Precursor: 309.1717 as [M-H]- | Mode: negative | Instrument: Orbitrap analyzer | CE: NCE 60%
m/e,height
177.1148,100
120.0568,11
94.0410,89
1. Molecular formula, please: C18H22N4O
2. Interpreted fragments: 177.1148 C9H13N4-, 120.0568 C6H6N3-, 94.0410 C4H4N3-
3. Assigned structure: O=C(CCc1ccccc1)N1CCC(Nc2ccncn2)CC1
